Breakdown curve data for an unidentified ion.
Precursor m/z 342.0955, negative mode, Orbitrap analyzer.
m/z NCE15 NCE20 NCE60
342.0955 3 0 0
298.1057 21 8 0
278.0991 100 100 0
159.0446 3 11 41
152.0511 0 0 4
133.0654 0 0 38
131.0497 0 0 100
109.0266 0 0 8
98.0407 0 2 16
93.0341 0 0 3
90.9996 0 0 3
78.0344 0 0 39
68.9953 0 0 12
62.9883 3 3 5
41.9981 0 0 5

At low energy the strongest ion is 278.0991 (C15H14F2NO2-), but at high energy 131.0497 (C9H7O-) outgrows it.
{"adduct": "[M-H]-", "fragments": "298.1057 C15H15F3NO2-; 278.0991 C15H14F2NO2-; 159.0446 C10H7O2-; 133.0654 C9H9O-; 131.0497 C9H7O-; 78.0344 C5H4N-; 68.9953 CF3-", "formula": "C16H16F3NO4", "smiles": "c1ccc2c(c1)CC(C(=O)N1CCC(C(=O)O)(C(F)(F)F)C1)CO2"}
